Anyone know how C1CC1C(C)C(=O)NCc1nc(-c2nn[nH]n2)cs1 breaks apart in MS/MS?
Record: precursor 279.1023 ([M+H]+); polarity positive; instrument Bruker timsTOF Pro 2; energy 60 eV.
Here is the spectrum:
strong (>30%): 68.9802 [C3HS+]
medium (5-30%): 67.9723 [C3S+] 69.0710 [C5H9+] 69.9881 82.9955 [C4H3S+] 83.9915 [C3H2NS+] 96.9860 97.9935 99.0012 111.0007 [C4H3N2S+] 138.0126
weak (<5%): 70.9836 91.0545 111.9856 123.0020 [C5H3N2S+] 124.0098 [C5H4N2S+]
CCS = 165.0
